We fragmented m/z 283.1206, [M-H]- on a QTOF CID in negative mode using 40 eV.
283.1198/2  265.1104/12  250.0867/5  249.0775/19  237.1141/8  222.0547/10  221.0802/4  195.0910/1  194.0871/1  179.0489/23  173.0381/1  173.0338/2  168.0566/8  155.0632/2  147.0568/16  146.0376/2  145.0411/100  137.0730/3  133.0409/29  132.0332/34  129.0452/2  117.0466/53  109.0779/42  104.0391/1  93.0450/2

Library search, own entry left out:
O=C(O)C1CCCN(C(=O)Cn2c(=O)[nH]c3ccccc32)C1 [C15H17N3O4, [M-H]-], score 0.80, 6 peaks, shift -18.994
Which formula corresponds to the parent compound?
C15H16N4O2
Present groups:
amide; lactam; benzene ring; pyrazole
Output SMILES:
c1ccc2c(c1)NC(=O)CN2C(=O)c1cc(C(C)C)[nH]n1
